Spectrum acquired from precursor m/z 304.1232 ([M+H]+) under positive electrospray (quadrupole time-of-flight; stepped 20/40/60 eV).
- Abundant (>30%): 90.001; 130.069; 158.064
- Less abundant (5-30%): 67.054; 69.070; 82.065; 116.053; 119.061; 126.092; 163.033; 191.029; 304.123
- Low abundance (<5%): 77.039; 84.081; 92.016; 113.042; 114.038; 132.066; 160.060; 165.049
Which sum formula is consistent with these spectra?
C14H17N5OS
Proposed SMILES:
O=C(CSc1nnnn1-c1ccccc1)NC1CCCC1
Assigned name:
N-cyclopentyl-2-[(1-phenyl-1H-1,2,3,4-tetrazol-5-yl)sulfanyl]acetamide
